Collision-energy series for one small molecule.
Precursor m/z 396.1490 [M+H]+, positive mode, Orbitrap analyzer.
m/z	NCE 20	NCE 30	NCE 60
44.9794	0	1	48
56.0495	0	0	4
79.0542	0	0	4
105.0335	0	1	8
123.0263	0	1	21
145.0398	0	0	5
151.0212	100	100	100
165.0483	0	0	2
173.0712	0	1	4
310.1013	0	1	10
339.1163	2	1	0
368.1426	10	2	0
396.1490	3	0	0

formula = C20H21N5O2S
smiles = CSc1ccccc1C(=O)N1CCN(c2ccc3nnn(C)c(=O)c3c2)CC1
name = 3-methyl-6-{4-[2-(methylsulfanyl)benzoyl]piperazin-1-yl}-3,4-dihydro-1,2,3-benzotriazin-4-one
